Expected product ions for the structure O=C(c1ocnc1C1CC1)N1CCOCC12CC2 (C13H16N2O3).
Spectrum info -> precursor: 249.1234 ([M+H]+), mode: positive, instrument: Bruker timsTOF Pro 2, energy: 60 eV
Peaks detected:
141.058:39 135.069:94 119.026:25[C6H3N2O+] 108.045:258[C6H6NO+] 106.065:24[C7H8N+] 93.058:74[C6H7N+] 92.049:34[C6H6N+] 91.055:86 81.033:347[C5H5O+] 80.050:999[C5H6N+] 79.054:35[C6H7+] 78.034:123[C5H4N+] 77.038:104[C6H5+] 70.066:21[C4H8N+]
CCS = 153.4
